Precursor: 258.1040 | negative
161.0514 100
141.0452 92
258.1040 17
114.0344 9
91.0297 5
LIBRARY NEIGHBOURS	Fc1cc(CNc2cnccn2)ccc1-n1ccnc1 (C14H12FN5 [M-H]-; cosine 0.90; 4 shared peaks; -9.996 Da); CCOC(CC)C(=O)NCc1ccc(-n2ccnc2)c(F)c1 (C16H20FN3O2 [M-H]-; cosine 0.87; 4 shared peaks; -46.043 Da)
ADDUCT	[M-H]-
FORMULA	C14H14FN3O
PRECURSOR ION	C14H13FN3O-
SMILES	O=C(NCC1CC1)c1cc(-c2ccn[nH]2)ccc1F
INSTRUMENT	Orbitrap ID-X
COLLISION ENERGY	merged NCE 20/30/60
